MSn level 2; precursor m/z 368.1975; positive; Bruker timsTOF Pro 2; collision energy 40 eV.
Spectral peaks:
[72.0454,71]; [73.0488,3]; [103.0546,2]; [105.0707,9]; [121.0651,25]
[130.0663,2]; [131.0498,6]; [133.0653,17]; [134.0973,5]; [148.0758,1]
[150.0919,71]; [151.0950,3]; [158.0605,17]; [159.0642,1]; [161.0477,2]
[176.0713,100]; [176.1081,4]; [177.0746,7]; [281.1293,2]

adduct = [M+H]+
neutral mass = 367.1896
precursor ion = C21H26N3O3+
fragments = 176.0713 C10H10NO2+; 150.0919 C9H12NO+; 133.0653 C9H9O+; 121.0651 C8H9O+; 72.0454 C3H6NO+
formula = C21H25N3O3
smiles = C1Cc2ccc(O)cc2CN1C(=O)NC(CC(=O)N(C)C)c1ccccc1
